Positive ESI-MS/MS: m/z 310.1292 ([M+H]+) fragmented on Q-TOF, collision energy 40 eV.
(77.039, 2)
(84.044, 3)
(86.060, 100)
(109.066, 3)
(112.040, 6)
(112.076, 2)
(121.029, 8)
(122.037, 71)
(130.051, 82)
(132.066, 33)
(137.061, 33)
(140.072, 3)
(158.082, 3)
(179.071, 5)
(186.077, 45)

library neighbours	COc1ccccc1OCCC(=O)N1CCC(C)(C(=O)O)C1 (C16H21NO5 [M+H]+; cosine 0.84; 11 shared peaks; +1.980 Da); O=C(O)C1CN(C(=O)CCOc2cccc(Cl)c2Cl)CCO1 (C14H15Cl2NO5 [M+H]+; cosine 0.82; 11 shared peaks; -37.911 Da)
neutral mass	309.1212
candidate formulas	C12H20FNO7 (-1.5 ppm), C15H19NO6 (+2.2 ppm), C8H17ClFN9O (-3.0 ppm), C16H20FNO2S (+6.6 ppm), C15H20ClN3O2 (-8.0 ppm); 28 CHNOPSFCl formulas within 10 ppm
formula	C15H19NO6
fragments	186.077 C8H12NO4+, 137.061 C8H9O2+, 132.066 C5H10NO3+, 130.051 C5H8NO3+, 122.037 C7H6O2+, 121.029 C7H5O2+, 112.040 C5H6NO2+, 86.060 C4H8NO+
groups	carboxylic acid; amide; methoxy; benzene ring; morpholine
smiles	COc1ccccc1OCCC(=O)N1CCOCC1C(=O)O
name	4-[3-(2-methoxyphenoxy)propanoyl]morpholine-3-carboxylic acid
